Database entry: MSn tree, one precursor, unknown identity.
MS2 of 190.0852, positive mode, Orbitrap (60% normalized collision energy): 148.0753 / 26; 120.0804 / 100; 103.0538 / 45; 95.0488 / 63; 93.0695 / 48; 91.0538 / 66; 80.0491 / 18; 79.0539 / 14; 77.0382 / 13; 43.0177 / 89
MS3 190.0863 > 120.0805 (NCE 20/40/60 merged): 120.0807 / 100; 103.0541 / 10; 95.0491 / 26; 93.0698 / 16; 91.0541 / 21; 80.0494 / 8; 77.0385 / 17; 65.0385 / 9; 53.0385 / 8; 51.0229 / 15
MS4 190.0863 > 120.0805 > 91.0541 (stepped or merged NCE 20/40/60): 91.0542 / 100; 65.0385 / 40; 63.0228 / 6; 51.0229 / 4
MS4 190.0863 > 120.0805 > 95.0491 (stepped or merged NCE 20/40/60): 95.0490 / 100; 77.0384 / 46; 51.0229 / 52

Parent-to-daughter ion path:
C11H12NO2+ -(C3H2O2)-> C8H10N+ -(CH3N)-> C7H7+
1. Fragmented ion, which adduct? [M+H-H2O]+
2. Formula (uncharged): C11H13NO3
3. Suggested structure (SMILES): CC(=O)Nc1c(C)cc(C)cc1C(=O)O
